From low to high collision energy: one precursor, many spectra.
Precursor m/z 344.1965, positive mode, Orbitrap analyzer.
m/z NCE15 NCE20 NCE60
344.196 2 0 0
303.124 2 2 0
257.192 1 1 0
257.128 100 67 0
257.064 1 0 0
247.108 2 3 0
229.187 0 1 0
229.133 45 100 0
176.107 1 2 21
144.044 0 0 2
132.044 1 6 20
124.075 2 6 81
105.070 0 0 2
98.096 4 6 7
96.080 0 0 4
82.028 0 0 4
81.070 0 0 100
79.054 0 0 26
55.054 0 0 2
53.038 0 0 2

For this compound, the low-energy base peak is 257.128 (C15H17N2O2+) and the high-energy base peak is 81.070 (C6H9+).
Q: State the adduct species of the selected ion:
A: [M+H]+
Q: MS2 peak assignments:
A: 257.128 C15H17N2O2+, 229.133 C14H17N2O+, 176.107 C11H14NO+, 132.044 C8H6NO+, 124.075 C7H10NO+, 81.070 C6H9+, 79.054 C6H7+
Q: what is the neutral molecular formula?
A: C19H25N3O3
Q: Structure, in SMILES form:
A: O=C(C(NC(=O)N1CCCC2CC21)c1ccccc1)N1CCOCC1
